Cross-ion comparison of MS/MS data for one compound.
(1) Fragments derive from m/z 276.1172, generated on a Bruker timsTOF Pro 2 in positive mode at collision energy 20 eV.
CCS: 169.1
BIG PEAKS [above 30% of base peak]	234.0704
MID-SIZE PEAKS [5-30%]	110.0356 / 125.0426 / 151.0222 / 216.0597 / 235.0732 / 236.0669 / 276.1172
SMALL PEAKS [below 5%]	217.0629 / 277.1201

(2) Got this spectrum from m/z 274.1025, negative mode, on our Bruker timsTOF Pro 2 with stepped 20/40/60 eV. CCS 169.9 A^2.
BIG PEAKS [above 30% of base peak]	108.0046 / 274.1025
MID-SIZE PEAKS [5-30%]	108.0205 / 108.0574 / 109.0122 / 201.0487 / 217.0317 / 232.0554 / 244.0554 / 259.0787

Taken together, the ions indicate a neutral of 275.1099 from 276.1172 as [M+H]+, 275.1098 from 274.1025 as [M-H]-.
Identify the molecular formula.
C14H17N3OS
Interpreted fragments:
from the [M-H]- precursor, 259.0787 C13H13N3OS-, 232.0554 C11H10N3OS-, 109.0122 C6H5S-, 108.0205 C4H2N3O-, 108.0046 C6H4S-
Deduced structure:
CSc1ccc(C(=O)Nc2ccnn2C(C)C)cc1
What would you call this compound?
4-(methylsulfanyl)-N-[1-(propan-2-yl)-1H-pyrazol-5-yl]benzamide
